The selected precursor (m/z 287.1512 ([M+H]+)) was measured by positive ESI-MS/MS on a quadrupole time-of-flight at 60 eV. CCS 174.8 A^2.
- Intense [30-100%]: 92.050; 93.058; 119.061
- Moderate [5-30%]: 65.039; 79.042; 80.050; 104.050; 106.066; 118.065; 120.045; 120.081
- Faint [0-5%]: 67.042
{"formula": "C15H18N4O2", "smiles": "Cc1noc(C)c1NC(=O)N(Cc1ccncc1)C1CC1"}
